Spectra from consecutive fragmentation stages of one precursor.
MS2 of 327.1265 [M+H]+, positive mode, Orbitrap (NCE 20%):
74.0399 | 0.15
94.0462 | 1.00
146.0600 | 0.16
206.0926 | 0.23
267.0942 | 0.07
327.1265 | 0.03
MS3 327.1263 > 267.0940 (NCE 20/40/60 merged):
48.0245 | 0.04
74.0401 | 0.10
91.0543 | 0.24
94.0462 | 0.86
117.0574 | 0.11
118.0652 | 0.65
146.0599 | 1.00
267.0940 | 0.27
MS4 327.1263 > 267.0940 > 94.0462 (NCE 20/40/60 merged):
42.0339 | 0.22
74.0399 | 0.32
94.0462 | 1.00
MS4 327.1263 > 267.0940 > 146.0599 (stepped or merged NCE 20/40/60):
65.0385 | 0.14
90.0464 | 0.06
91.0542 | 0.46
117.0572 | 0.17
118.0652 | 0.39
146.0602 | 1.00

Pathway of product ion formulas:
C14H17F2N4O3+ -(CH4N2O)-> C13H13F2N2O2+ -(C10H7NO2)-> C3H6F2N+
C14H17F2N4O3+ -(CH4N2O)-> C13H13F2N2O2+ -(C4H5F2NO)-> C9H8NO+
Formula	C14H16F2N4O3
Smiles	NC(CC(F)F)C(=O)Nc1ccc(C2CC(=O)NC(=O)N2)cc1
